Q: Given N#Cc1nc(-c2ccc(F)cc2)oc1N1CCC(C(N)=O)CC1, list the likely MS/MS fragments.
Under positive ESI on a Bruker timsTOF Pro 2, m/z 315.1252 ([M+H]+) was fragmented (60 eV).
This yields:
161.0512	3
159.0361	7
134.0405	7
123.0245	60
122.0407	3
107.0297	8
95.0293	100
82.0649	3
75.0229	15
74.0153	6
Collision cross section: 174.8
